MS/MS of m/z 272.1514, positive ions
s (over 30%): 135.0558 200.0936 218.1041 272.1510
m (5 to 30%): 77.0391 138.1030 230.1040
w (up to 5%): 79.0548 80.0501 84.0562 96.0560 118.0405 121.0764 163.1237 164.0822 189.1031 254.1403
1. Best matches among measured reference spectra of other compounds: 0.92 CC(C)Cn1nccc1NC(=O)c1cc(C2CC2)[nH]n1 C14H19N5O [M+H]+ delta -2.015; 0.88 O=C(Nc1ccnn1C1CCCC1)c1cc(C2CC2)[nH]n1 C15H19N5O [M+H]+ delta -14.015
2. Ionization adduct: [M+H]+
3. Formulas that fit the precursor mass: C11H18FN5O2 (-1.2 ppm), C14H17N5O (+3.0 ppm), C10H22FNO6 (+3.7 ppm), C9H17F4N5 (+7.8 ppm); 14 CHNOPSFCl formulas within 10 ppm
4. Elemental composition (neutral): C14H17N5O
5. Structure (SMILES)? O=C(Nc1ccnn1CC1CC1)c1cc(C2CC2)[nH]n1
6. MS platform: Bruker timsTOF Pro 2
7. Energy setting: 20/40/60 eV combined
8. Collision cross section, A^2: 169.3
